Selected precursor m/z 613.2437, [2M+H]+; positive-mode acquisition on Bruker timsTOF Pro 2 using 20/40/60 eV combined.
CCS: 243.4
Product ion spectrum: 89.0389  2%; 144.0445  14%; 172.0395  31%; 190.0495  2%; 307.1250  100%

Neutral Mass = 306.1180
Formula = C16H16F2N2O2
Fragments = 307.1250 C16H17F2N2O2+; 172.0395 C10H6NO2+; 144.0445 C9H6NO+
Smiles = CC1CCC(F)(F)CN1C(=O)c1cc2ccccc2c(=O)[nH]1
